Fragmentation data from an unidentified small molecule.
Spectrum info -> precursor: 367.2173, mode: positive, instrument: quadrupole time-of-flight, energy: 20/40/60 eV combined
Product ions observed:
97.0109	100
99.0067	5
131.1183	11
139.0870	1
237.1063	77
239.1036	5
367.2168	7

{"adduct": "[M+H]+", "formula": "C18H30N4O2S", "smiles": "CCNC(=O)CN(CC)C(=O)NCC1CCCN(Cc2cccs2)C1"}
